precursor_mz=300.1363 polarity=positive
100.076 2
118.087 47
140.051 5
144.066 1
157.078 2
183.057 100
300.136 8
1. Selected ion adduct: [M+H]+
2. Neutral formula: C13H18FN3O4
3. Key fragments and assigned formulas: 183.057 C8H8FN2O2+; 140.051 C7H7FNO+; 118.087 C5H12NO2+
4. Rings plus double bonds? 6
5. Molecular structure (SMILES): COc1ccnc(CNC(=O)N2CC(O)CC2CO)c1F
6. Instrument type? Bruker timsTOF Pro 2
7. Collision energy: 20 eV
8. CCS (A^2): 165.8
